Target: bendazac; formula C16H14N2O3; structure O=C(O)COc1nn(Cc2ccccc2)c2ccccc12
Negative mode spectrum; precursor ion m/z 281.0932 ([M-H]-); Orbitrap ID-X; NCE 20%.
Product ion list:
132.0329 | 52; 145.0406 | 9; 146.0485 | 4; 159.0563 | 17; 208.0763 | 28; 223.0872 | 100
237.1029 | 7; 281.0923 | 4
